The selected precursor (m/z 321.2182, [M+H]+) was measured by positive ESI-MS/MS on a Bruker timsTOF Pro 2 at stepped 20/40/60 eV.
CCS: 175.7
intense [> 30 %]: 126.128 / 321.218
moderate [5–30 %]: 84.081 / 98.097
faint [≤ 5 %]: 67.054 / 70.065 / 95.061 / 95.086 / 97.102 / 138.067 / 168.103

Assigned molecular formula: C18H28N2O3. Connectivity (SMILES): CCC1CCCCN1CC(=O)NCCOc1ccccc1OC. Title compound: 2-(2-ethylpiperidin-1-yl)-N-[2-(2-methoxyphenoxy)ethyl]acetamide.
